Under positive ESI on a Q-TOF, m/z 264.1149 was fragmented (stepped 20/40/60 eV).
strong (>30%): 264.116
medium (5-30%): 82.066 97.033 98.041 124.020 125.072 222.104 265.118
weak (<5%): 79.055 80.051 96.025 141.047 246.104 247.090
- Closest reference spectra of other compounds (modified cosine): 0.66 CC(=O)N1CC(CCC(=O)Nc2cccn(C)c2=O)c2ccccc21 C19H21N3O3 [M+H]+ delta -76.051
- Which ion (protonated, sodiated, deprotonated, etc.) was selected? [M+H]+
- Formulas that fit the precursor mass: C8H17F4N3S (-1.2 ppm), C13H14FN3O2 (+2.4 ppm), C10H18ClF4N (+4.7 ppm), C13H17N3OS (-6.1 ppm); 15 CHNOPSFCl formulas within 10 ppm
- Candidate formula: C13H14FN3O2
- Rings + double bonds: 8
- Best-matching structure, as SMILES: O=C1CC2CCC(CN1)N2C(=O)c1ccncc1F
